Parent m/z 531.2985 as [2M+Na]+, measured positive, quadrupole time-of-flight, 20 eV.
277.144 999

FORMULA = C12H19FN4O
